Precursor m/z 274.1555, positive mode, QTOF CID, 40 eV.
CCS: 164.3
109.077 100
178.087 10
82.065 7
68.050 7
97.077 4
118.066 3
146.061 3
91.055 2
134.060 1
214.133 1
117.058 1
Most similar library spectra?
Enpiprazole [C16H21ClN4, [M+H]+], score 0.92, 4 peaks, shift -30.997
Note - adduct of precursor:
[M+H]+
Which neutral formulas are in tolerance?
C7H21ClFN7O (+0.8 ppm), C10H22F3N3S (-1.6 ppm), C15H19N3O2 (+1.8 ppm), C10H20ClN7 (+5.0 ppm); 12 CHNOPSFCl formulas within 10 ppm
Which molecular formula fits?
C15H19N3O2
Product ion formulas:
178.087 C10H12NO2+; 146.061 C9H8NO+; 118.066 C8H8N+; 109.077 C6H9N2+; 97.077 C5H9N2+
Which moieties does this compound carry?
ester; methoxy; aniline nitrogen; benzene ring; pyrazole
What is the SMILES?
COC(=O)c1cc(NCc2cn(C)nc2C)ccc1C
Compound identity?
methyl 5-{[(1,3-dimethyl-1H-pyrazol-4-yl)methyl]amino}-2-methylbenzoate
